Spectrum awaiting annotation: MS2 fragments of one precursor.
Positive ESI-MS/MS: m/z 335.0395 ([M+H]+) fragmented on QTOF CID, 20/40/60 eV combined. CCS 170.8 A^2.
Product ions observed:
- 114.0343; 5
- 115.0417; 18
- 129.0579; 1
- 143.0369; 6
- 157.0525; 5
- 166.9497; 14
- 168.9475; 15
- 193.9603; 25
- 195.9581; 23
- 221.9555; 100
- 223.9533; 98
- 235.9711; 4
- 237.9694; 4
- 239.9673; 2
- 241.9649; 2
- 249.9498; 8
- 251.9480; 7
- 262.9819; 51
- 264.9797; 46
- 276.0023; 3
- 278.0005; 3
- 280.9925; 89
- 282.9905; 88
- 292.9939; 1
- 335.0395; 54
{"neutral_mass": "334.0317", "precursor_ion": "C15H16BrN2O2+", "fragments": "280.9925 C11H10BrN2O2+; 262.9819 C11H8BrN2O+; 221.9555 C9H5BrNO+; 193.9603 C8H5BrN+; 115.0417 C8H5N+", "formula": "C15H15BrN2O2", "rdbe": "9", "groups": "amide; benzene ring; pyridine; aryl bromide", "smiles": "CN(CC1CC1)C(=O)c1cc(=O)c2cc(Br)ccc2[nH]1"}
